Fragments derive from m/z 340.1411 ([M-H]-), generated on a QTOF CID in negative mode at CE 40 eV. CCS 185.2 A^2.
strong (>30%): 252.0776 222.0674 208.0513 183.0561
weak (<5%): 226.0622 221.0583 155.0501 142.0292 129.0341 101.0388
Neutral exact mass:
341.1488
Q: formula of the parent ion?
C17H18N5O3-
Annotate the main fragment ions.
252.0776 C14H10N3O2-, 222.0674 C13H8N3O-, 183.0561 C11H7N2O-
Annotate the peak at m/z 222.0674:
C13H8N3O-
What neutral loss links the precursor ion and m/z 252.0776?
C3H8N2O
So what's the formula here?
C17H19N5O3
RDB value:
11
Q: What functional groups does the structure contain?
amide, urea, benzene ring, furan, pyrazole
Connectivity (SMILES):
CN(C)C(=O)NCCNC(=O)c1c[nH]nc1-c1cc2ccccc2o1
